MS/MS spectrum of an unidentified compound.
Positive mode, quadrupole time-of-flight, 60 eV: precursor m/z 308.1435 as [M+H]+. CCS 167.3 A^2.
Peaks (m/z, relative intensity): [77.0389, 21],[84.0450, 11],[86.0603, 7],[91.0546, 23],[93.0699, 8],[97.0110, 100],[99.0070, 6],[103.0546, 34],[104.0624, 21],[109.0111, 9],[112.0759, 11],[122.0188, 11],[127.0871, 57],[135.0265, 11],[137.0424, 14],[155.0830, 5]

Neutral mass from [M+H]+: 308.1435 - 1.0073 = 307.1362 Da.
For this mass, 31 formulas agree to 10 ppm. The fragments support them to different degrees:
C12H22FN3O3S -1.2 ppm, 87%
C15H21N3O2S +2.5 ppm, 100%
C8H18FN9OS +7.5 ppm, 98%
C10H19F2N7S -9.3 ppm, 74%
The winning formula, C15H21N3O2S, shows a +2.5 ppm deviation and RDBE 7.
Fragment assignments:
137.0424 C8H9S+, loss of C7H13N3O2
135.0265 C8H7S+, loss of C7H15N3O2
127.0871 C6H11N2O+, loss of C9H11NOS
122.0188 C7H6S+, loss of C8H16N3O2
97.0110 C5H5S+, loss of C10H17N3O2
84.0450 C4H6NO+, loss of C11H16N2OS
77.0389 C6H5+, loss of C9H17N3O2S
Correct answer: CC1(C)NC(=O)N(CCN2CCCC2c2ccsc2)C1=O with formula C15H21N3O2S
Isomers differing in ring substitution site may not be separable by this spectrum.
